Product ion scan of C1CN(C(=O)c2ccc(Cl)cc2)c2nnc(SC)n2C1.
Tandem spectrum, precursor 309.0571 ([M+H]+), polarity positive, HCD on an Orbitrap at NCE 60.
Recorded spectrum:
129.010  9
138.994  100 "C7H4ClO+"
139.005  18
